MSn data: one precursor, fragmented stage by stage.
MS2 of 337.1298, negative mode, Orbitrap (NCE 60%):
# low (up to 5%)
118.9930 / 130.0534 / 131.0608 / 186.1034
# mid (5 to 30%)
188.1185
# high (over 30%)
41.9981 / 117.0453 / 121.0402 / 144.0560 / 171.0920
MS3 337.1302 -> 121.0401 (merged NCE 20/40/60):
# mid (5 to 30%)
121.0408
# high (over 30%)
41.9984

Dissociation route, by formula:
C18H17N4O3- -(C12H12N2O2)-> C6H5N2O-
Q: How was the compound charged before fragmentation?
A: [M-H]-
Q: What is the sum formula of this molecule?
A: C18H18N4O3
Q: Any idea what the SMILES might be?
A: c1(C(NC(=O)c2ccc(C(=O)O)cn2)C(C)C)nc2ccccc2[nH]1
